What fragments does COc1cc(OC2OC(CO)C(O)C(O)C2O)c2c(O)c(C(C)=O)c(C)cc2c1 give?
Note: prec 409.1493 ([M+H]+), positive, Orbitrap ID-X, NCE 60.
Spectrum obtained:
• 229.0865=1.000 (C14H13O3+)
• 201.0912=0.730 (C13H13O2+)
• 214.0629=0.459 (C13H10O3+)
• 205.0862=0.264 (C12H13O3+)
• 85.0283=0.235 (C4H5O2+)
• 43.0178=0.157 (C2H3O+)
• 198.0678=0.148 (C13H10O2+)
• 69.0333=0.116 (C4H5O+)
